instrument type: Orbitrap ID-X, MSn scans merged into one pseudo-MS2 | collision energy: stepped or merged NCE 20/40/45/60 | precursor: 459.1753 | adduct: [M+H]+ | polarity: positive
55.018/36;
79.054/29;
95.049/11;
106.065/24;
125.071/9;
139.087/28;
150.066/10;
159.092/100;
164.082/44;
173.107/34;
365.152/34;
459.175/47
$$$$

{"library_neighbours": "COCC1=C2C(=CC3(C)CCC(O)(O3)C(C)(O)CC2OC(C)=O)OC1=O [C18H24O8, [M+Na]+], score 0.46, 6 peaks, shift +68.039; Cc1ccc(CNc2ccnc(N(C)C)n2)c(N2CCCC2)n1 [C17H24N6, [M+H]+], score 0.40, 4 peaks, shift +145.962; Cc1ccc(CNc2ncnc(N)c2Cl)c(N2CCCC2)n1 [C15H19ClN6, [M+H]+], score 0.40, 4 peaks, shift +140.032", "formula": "C22H21F3N6O2", "fragments": "365.152 C19H18FN6O+; 159.092 C10H11N2+; 55.018 C3H3O+", "class": "Anilides", "groups": "amide; methoxy; aniline nitrogen; benzene ring; pyridine; pyrimidine; trifluoromethyl", "smiles": "C(F)(F)(F)c1cnc(Nc2cc(OC)ncc2C)nc1Nc1ccc(C)cc1NC(=O)C=C"}
